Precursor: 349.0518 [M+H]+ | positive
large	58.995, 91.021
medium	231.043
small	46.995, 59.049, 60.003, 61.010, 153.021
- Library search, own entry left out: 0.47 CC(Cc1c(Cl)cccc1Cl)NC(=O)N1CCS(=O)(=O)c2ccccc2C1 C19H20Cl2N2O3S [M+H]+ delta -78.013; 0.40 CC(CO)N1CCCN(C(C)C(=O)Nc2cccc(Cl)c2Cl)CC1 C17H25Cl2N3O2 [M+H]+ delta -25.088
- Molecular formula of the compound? C15H13ClN4O2S
- Fragment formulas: 231.043 C11H8ClN4+; 91.021 C3H7OS+; 58.995 C2H3S+
- Determine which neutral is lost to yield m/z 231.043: C4H6O2S
- Detected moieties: ester; methoxy; thioether; benzene ring; aryl chloride
- Structure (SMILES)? COC(=O)C(C)Sc1ccc2nnc(-c3ccc(Cl)cc3)n2n1
- Which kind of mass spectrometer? Orbitrap ID-X
- Collision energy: 60% (normalized)
